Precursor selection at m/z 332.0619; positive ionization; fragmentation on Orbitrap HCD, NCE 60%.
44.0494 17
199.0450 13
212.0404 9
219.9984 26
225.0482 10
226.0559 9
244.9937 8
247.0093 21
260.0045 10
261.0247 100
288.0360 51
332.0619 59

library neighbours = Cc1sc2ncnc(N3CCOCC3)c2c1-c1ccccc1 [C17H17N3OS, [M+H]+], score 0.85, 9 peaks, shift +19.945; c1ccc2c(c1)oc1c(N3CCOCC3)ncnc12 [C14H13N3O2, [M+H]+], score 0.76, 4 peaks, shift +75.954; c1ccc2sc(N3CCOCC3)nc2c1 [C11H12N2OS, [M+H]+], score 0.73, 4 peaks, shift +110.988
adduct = [M+H]+
candidate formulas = C16H14ClN3OS (0.0 ppm), C9H13F3N3O5P (+0.4 ppm), C12H15FN3O3PS (-2.9 ppm), C7H14ClF4N3O5 (-3.6 ppm); 39 CHNOPSFCl formulas within 5 ppm
formula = C16H14ClN3OS
rdbe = 11
smiles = Clc1ccc(-c2csc3ncnc(N4CCOCC4)c23)cc1
